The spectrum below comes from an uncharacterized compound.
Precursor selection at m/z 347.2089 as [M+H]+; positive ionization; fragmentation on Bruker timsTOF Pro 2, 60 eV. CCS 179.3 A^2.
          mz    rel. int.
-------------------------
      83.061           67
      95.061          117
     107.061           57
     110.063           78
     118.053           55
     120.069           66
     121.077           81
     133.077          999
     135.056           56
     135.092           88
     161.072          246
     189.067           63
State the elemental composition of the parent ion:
C18H27N4O3+
Annotate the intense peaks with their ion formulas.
189.067 C10H9N2O2+, 161.072 C9H9N2O+, 135.092 C8H11N2+, 133.077 C8H9N2+, 121.077 C7H9N2+, 120.069 C7H8N2+, 95.061 C5H7N2+, 83.061 C4H7N2+
m/z 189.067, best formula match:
C10H9N2O2+
Neutral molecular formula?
C18H26N4O3
Anyone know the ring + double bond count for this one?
8
Functional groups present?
amide, lactam, imidazole
Deduced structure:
Cn1ccnc1C1C(C(=O)N2CCCCCO2)CCC(=O)N1C1CC1
